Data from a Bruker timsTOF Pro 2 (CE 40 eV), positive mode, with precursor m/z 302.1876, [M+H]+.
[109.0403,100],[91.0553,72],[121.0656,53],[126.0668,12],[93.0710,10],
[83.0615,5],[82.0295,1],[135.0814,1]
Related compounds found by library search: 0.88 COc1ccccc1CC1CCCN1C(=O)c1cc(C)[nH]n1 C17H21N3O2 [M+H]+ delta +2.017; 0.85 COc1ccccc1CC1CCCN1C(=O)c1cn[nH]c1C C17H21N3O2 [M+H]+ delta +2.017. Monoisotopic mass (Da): 301.1790. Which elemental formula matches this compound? C17H23N3O2. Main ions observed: 126.0668 C5H8N3O+; 121.0656 C8H9O+; 109.0403 C5H5N2O+; 93.0710 C7H9+; 91.0553 C7H7+; 83.0615 C4H7N2+. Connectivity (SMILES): COc1ccccc1CC(NC(=O)c1cnn(C)c1)C(C)C.
